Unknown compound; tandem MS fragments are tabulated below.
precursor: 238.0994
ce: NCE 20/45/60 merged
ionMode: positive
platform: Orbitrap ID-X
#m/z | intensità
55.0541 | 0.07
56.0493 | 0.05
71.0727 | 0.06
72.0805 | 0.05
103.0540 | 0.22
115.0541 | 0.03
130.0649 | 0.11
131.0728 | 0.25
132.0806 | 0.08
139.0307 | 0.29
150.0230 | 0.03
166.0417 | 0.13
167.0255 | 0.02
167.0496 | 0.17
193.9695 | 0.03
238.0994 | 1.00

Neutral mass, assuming [M+H-H2O]+: 238.0994 + 17.0033 = 255.1027 Da.
Of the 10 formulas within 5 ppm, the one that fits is C13H18ClNO2 (+0.3 ppm, RDBE 5).
Assigned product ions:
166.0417 C9H9ClN+, loss of C4H8O
139.0307 C8H8Cl+, loss of C5H9NO
132.0806 C9H10N+, loss of C4H7ClO
131.0728 C9H9N+, loss of C4H8ClO
130.0649 C9H8N+, loss of C4H9ClO
103.0540 C8H7+, loss of C5H10ClNO
55.0541 C4H7+, loss of C9H10ClNO
Substructures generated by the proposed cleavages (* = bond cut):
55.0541 *CC(*)(C)C
Compound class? Carbonyl compounds
Final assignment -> hydroxybupropion, C13H18ClNO2, CC(NC(C)(C)CO)C(=O)c1cccc(Cl)c1
